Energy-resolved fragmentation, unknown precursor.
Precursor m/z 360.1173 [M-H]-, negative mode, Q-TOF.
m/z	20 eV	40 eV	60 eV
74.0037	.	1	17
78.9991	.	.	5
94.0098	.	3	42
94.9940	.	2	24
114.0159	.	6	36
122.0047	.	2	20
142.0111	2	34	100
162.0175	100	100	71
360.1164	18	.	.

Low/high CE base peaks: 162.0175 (C6H3F3NO-) / 142.0111 (C6H2F2NO-).
1. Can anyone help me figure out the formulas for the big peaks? 162.0175 C6H3F3NO-; 142.0111 C6H2F2NO-; 122.0047 C6HFNO-; 114.0159 C5H2F2N-; 74.0037 C5N-
2. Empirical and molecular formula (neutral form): C15H18F3N3O4
3. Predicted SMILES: CNC(=O)C1(COC)CCCN1C(=O)c1ccc(C(F)(F)F)c(=O)[nH]1
